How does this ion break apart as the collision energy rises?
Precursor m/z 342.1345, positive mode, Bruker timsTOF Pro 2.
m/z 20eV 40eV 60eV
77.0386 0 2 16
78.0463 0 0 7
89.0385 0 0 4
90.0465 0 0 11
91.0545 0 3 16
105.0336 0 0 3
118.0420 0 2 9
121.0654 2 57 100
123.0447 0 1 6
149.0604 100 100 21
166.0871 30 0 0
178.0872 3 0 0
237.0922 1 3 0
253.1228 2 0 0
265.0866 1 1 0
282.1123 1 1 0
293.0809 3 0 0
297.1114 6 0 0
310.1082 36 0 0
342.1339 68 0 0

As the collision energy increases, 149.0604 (C9H9O2+) gives way to 121.0654 (C8H9O+) as the dominant ion.
Which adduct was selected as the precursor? [M+H]+. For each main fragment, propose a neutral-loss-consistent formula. 310.1082 C18H16NO4+, 166.0871 C9H12NO2+, 149.0604 C9H9O2+, 121.0654 C8H9O+, 91.0545 C7H7+, 90.0465 C7H6+, 77.0386 C6H5+. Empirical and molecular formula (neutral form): C19H19NO5. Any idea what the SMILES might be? COC(=O)c1ccc(CNC(=O)Cc2ccc3c(c2)OCCO3)cc1.
